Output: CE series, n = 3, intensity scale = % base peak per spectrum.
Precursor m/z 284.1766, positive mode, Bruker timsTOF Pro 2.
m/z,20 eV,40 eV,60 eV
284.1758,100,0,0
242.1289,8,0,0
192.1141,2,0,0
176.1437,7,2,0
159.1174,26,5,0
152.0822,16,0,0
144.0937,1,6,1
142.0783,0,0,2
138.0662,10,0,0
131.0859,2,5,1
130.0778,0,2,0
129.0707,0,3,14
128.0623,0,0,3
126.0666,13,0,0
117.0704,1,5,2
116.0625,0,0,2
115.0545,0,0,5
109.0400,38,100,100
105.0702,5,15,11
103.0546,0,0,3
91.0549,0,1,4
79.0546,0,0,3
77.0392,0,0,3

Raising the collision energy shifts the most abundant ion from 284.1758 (C17H22N3O+) to 109.0400 (C5H5N2O+).
ADDUCT: [M+H]+
FRAGMENTS: 159.1174 C12H15+, 152.0822 C7H10N3O+, 138.0662 C6H8N3O+, 129.0707 C10H9+, 126.0666 C5H8N3O+, 109.0400 C5H5N2O+, 105.0702 C8H9+
FORMULA: C17H21N3O
NAME: 3-methyl-5-[2-methyl-4-(2-methylphenyl)pyrrolidine-1-carbonyl]-1H-pyrazole
SMILES: Cc1cc(C(=O)N2CC(c3ccccc3C)CC2C)[nH]n1
